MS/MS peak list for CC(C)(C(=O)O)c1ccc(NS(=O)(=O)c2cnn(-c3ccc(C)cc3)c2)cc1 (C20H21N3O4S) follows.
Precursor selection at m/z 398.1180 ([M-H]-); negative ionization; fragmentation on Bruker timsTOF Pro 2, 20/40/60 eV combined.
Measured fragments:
398.119 <100> "C20H20N3O4S-"
157.078 <57> "C10H9N2-"
155.062 <36> "C10H7N2-"
221.040 <26>
312.083 <15> "C16H14N3O2S-"
106.066 <6>
130.066 <5> "C9H8N-"
352.113 <5> "C19H18N3O2S-"
354.129 <4> "C19H20N3O2S-"
221.109 <2>
Ion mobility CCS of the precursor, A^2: 202.4
